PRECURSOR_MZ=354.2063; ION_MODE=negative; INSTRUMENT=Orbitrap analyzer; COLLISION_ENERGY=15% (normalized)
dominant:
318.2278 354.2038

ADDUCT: [M+Cl]-
NEUTRAL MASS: 319.2372
CANDIDATE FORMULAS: C17H37NS2 (+0.5 ppm), C17H29N5O (-1.0 ppm), C16H33NO5 (+3.2 ppm), C14H30FN5O2 (-4.6 ppm)
FORMULA: C17H29N5O
SMILES: CC1(C)CC(=NNC(=O)c2cc(C(C)(C)C)[nH]n2)CC(C)(C)N1
